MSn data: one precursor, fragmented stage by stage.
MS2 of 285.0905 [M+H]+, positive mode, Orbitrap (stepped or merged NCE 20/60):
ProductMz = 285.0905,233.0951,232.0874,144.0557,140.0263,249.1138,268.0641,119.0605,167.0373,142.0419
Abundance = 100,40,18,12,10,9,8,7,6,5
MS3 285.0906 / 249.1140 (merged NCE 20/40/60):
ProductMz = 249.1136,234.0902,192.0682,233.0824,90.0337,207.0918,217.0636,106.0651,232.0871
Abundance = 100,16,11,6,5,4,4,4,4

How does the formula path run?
C15H14ClN4+, minus ClH gives C15H13N4+
FORMULA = C15H13ClN4
CLASS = Organoheterocyclic compounds > Diazanaphthalenes > Benzodiazines
NAME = RPW-24
SMILES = c1(Nc2ccc(C)c(Cl)c2)nc(N)c2ccccc2n1
